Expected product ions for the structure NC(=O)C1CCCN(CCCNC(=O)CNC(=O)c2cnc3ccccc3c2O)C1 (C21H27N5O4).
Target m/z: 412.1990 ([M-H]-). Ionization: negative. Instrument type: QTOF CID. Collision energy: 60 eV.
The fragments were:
74.025   6%, 98.061   5%, 128.051   13%, 130.098   9%, 143.038   19%, 144.046   100%, 153.046   3%, 169.041   28%, 171.033   3%, 183.057   7%, 187.052   8%, 201.066   6%
